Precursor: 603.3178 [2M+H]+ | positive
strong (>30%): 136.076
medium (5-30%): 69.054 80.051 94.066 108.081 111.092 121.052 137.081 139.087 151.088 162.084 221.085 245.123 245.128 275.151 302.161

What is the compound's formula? C15H19N5O2. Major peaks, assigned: 302.161 C15H20N5O2+, 136.076 C8H10NO+, 121.052 C5H5N4+, 108.081 C7H10N+, 94.066 C6H8N+, 80.051 C5H6N+. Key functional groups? lactam; methoxy; primary amine; benzene ring. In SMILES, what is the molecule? COc1ccccc1N1CCC(n2cc(CCN)nn2)C1=O. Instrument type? Bruker timsTOF Pro 2. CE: 60 eV. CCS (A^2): 234.6.
